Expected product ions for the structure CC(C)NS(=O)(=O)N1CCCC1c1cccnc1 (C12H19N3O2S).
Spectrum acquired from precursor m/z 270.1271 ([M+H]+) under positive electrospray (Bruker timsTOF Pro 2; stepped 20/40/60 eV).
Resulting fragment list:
{"mz_array": [80.051,93.058,105.046,106.066,118.066,119.062,120.070,132.082,147.093,149.108,228.081,270.128],
 "intensity_array": [0.07,0.06,0.10,0.04,0.04,0.26,0.16,0.04,0.09,0.16,0.04,1.00],
 "assignment": ["C5H6N+","C6H7N+","C6H5N2+","C7H8N+","C8H8N+","C4H11N2S+","C7H8N2+","C9H10N+","C9H11N2+","C9H13N2+","C9H14N3O2S+","C12H20N3O2S+"]}
Collision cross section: 162.0
